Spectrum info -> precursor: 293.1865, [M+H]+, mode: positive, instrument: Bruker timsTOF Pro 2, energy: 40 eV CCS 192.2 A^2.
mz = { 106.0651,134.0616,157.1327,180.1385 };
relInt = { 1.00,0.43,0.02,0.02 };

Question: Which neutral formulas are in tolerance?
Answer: C16H24N2O3 (+1.8 ppm), C14H26F2N2S (+2.6 ppm), C10H25N6O2P (+5.3 ppm), C9H21FN8O2 (+7.1 ppm); 13 CHNOPSFCl formulas within 10 ppm
Question: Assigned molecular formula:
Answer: C16H24N2O3
Question: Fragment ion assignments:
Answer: 134.0616 C8H8NO+, 106.0651 C7H8N+
Question: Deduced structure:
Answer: CC1(C)CN(Cc2ccc(C(N)=O)cc2)CC(COC)O1
Question: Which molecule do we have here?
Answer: 4-{[6-(methoxymethyl)-2,2-dimethylmorpholin-4-yl]methyl}benzamide
